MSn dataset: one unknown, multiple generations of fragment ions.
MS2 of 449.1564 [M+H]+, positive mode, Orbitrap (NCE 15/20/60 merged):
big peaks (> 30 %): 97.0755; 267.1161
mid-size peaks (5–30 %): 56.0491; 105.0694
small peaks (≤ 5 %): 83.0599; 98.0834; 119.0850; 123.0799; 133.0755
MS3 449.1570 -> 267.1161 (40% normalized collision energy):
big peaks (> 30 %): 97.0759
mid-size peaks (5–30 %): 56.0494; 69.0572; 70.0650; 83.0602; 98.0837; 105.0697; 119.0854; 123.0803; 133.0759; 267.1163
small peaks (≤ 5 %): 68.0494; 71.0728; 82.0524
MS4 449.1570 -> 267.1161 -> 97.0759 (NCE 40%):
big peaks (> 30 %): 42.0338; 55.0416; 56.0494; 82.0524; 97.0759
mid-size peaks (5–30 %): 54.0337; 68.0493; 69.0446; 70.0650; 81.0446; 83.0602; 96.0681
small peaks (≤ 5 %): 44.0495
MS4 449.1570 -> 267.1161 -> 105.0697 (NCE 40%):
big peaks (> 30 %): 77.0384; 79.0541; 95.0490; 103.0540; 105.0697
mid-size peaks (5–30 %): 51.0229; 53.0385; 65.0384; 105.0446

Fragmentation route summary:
C20H23F2N6O2S+ -(C7H4F2N4)-> C13H19N2O2S+ -(C8H10O2S)-> C5H9N2+
C20H23F2N6O2S+ -(C7H4F2N4)-> C13H19N2O2S+ -(C5H10N2O2S)-> C8H9+
Question: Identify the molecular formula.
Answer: C20H22F2N6O2S
Question: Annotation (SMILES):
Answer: Cc1ccc(S(=O)(=O)N2CCN(Cc3nnnn3-c3ccc(F)c(F)c3)CC2)c(C)c1
